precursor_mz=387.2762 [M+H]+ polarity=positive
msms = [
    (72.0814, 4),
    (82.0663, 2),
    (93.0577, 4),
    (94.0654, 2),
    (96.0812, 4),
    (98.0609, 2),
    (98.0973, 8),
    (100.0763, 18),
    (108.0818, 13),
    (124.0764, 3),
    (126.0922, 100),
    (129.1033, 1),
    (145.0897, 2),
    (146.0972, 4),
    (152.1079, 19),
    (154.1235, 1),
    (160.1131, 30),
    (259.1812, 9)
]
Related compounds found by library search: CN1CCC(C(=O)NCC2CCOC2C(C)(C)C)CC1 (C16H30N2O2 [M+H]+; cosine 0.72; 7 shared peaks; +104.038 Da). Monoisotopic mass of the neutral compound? 386.2682. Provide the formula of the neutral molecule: C22H34N4O2. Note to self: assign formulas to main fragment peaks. 160.1131 C11H14N+, 152.1079 C9H14NO+, 126.0922 C7H12NO+. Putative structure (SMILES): NC(=O)C1CCCN(Cc2ccccc2NC2CCN(C3CCOC3)CC2)C1. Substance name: 1-[(2-{[1-(oxolan-3-yl)piperidin-4-yl]amino}phenyl)methyl]piperidine-3-carboxamide. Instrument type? Bruker timsTOF Pro 2. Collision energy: 40 eV. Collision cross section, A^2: 190.9.
